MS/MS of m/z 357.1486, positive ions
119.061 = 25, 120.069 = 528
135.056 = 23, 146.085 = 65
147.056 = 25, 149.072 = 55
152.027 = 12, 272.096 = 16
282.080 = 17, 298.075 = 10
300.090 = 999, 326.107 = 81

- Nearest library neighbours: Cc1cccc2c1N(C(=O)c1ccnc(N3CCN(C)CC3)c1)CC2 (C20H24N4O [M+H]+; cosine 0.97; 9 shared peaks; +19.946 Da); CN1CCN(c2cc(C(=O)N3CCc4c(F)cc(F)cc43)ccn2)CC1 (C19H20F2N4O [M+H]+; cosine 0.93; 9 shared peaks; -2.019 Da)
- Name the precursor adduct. [M+H]+
- Possible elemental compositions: C17H20N6OS (-1.7 ppm), C19H21ClN4O (+2.6 ppm), C15H26ClFO6 (+3.2 ppm), C21H24O3S (-9.2 ppm); 78 CHNOPSFCl formulas within 10 ppm
- So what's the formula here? C19H21ClN4O
- Deduced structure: CN1CCN(c2cc(C(=O)N3CCc4ccc(Cl)cc43)ccn2)CC1
- Instrument: Bruker timsTOF Pro 2
- CE: 40 eV
- CCS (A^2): 186.7
